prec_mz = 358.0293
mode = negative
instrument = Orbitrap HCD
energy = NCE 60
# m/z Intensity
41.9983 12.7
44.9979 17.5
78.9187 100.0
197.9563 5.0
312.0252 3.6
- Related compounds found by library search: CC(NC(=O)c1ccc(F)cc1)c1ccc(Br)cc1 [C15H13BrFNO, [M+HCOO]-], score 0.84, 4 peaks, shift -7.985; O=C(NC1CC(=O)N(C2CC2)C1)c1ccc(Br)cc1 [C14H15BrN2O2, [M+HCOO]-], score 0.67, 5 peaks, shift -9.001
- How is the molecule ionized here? [M+HCOO]-
- Neutral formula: C13H16BrNO3
- Loss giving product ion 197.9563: C7H12O4
- Substructure-indicative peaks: 78.9187 = bromide; 41.9983 = cyanate
- functional_groups: amide, alcohol, benzene ring, aryl bromide
- Compound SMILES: C1COCCC1(O)CNC(=O)c1cccc(Br)c1
